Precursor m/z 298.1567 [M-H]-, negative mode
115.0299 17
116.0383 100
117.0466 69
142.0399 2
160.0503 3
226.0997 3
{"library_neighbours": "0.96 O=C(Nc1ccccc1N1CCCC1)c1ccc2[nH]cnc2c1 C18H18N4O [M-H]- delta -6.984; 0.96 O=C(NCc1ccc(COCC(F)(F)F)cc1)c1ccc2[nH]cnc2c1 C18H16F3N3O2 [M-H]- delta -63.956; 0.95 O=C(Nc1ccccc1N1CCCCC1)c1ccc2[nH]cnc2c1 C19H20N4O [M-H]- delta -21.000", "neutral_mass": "299.1634", "candidate_formulas": "C9H23ClFN7O (+1.0 ppm), C17H21N3O2 (+2.0 ppm), C16H26ClNO2 (-4.1 ppm), C10H18FN9O (+7.2 ppm), C13H27ClFNO3 (-7.9 ppm); 22 CHNOPSFCl formulas within 10 ppm", "formula": "C17H21N3O2", "precursor_ion": "C17H20N3O2-", "fragments": "226.0997 C13H12N3O-, 117.0466 C7H5N2-, 116.0383 C7H4N2-, 115.0299 C7H3N2-", "smiles": "O=C(c1cccc2[nH]cnc12)N1CCCC(OCC2CC2)C1", "name": "4-[3-(cyclopropylmethoxy)piperidine-1-carbonyl]-1H-1,3-benzodiazole", "instrument": "Bruker timsTOF Pro 2", "collision_energy": "60 eV", "ccs": "171.3"}
